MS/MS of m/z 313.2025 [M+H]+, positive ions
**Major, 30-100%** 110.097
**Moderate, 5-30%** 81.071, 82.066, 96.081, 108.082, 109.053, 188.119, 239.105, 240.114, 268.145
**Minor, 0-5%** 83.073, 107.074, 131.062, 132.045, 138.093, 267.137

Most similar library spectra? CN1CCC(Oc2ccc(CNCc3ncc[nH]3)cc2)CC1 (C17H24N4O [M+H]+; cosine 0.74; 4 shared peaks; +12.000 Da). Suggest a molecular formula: C18H24N4O. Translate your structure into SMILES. CN(C)Cc1ccc(-c2noc(C34CCCN(CC3)C4)n2)cc1. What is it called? {[4-(5-{1-azabicyclo[3.2.1]octan-5-yl}-1,2,4-oxadiazol-3-yl)phenyl]methyl}dimethylamine. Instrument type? Bruker timsTOF Pro 2. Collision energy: 40 eV. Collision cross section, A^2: 192.2.
